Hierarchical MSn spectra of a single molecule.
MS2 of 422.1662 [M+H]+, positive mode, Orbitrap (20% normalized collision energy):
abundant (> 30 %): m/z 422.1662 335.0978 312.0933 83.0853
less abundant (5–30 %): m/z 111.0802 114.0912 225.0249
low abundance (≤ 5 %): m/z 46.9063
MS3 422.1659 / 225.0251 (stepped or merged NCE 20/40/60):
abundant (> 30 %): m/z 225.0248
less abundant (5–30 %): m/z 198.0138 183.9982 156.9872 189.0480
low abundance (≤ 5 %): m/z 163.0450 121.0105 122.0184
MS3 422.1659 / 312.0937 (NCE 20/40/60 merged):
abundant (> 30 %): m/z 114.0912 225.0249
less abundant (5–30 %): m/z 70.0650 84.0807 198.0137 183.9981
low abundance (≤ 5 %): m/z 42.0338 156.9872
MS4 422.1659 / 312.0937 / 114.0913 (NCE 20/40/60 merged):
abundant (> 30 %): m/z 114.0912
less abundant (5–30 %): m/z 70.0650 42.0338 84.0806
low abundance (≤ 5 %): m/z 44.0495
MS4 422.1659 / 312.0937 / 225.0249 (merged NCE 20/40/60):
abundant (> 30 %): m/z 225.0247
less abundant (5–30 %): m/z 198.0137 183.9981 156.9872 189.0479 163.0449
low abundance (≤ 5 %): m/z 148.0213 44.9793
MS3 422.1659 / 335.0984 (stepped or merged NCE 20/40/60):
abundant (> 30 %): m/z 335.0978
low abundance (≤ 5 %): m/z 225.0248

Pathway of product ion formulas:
C21H29ClN3O2S+, minus C11H19NO2 gives C10H10ClN2S+
C21H29ClN3O2S+, minus C7H10O gives C14H19ClN3OS+, minus C8H7ClN2S gives C6H12NO+
C21H29ClN3O2S+, minus C7H10O gives C14H19ClN3OS+, minus C4H9NO gives C10H10ClN2S+
C21H29ClN3O2S+, minus C4H9NO gives C17H20ClN2OS+
FORMULA: C21H28ClN3O2S
SMILES: Cc1c(Cl)ccc2sc(N(CCN3CCOCC3)C(=O)C3CCCCC3)nc12
